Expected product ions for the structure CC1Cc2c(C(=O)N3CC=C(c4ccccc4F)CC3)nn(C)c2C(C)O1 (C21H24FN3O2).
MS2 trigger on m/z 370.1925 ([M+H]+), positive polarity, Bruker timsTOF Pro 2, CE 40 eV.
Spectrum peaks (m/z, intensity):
193.0977 [100] C10H13N2O2+; 149.0715 [17]; 146.0532 [11] C10H7F+; 161.0770 [7] C11H10F+
CCS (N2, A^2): 192.9
